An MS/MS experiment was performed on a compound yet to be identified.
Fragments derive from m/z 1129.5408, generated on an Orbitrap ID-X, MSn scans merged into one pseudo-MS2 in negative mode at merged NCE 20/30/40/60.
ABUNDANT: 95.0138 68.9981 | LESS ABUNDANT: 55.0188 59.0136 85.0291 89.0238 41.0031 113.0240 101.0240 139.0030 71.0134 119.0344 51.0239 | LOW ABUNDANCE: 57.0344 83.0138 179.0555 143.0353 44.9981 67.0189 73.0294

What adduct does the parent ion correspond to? [M-H]-. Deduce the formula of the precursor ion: C55H85O24-. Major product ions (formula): 95.0138 C5H3O2-; 85.0291 C4H5O2-; 68.9981 C3HO2-; 59.0136 C2H3O2-; 55.0188 C3H3O-. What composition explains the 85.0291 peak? C4H5O2-. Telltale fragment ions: 113.0240 = hexuronic-acid or hexose ring fragment, 59.0136 = acetate or sugar cross-ring ion. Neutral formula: C55H86O24. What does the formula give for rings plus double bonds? 13. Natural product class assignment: Terpenoids > Triterpenoids. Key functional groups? carboxylic acid, ester, alcohol, glycoside. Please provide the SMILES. CC=C(C)C(=O)OC1C(OC(C)=O)C2(CO)C(O)CC3(C)C(=CCC4C5(C)CCC(OC6OC(C(=O)O)C(OC7OC(CO)C(O)C(O)C7O)C(O)C6OC6OC(CO)C(O)C(O)C6O)C(C)(CO)C5CCC43C)C2CC1(C)C. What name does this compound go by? beta-Escin.
